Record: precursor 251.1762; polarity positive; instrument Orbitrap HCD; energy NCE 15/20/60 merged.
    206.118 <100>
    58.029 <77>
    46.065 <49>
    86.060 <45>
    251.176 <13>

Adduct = [M+H]+
Formula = C14H22N2O2
Class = Benzenoids > Benzene and substituted derivatives > Phenoxy compounds
Name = rivastigmine
Smiles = CCN(C)C(=O)Oc1cccc(C(C)N(C)C)c1
